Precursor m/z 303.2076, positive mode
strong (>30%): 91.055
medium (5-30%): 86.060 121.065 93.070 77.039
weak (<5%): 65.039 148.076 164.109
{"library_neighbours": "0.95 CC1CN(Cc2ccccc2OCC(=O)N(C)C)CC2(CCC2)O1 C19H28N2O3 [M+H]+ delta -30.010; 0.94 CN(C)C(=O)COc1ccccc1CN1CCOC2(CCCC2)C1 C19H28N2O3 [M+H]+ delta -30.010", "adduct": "[M+H]+", "formula": "C18H26N2O2", "smiles": "C=CC1CCN(Cc2ccccc2OCC(=O)N(C)C)CC1", "instrument": "Bruker timsTOF Pro 2", "collision_energy": "60 eV", "ccs": "170.0"}
